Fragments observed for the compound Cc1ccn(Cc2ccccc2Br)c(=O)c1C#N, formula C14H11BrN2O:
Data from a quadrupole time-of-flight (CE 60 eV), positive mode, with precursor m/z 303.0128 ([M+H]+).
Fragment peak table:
Mz <- c(90.0471, 89.0393, 168.9652)
intensity <- c(100.0, 82.4, 54.0)
